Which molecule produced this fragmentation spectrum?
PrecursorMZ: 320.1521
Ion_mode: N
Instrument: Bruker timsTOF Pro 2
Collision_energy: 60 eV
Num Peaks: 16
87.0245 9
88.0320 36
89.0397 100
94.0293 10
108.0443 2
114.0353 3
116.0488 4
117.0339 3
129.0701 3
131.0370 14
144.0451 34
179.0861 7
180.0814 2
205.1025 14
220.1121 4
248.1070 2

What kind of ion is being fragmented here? [M-H]-
Neutral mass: 321.1590
Top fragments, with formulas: 220.1121 C16H14N-, 144.0451 C9H6NO-, 129.0701 C10H9-, 117.0339 C8H5O-, 116.0488 C8H6N-, 89.0397 C7H5-, 88.0320 C7H4-, 87.0245 C7H3-
Formula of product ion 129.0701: C10H9-
Proposed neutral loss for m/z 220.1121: C2H4N4O
Molecular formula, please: C18H19N5O
Molecular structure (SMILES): Cc1ccc(CN(C)C(=O)c2ccc(-c3nnn[nH]3)cc2)c(C)c1
